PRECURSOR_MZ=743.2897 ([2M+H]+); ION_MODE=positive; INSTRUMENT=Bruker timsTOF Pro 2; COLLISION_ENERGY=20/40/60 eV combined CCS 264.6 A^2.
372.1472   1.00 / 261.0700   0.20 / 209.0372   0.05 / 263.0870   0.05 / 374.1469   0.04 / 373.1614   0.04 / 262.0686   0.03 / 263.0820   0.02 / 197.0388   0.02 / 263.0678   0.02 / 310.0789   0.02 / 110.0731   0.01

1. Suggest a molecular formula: C18H21N5O2S
2. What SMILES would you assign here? Cc1cccc(S(=O)(=O)N2CCC(n3ncc4c3CNC4)CC2)c1C#N
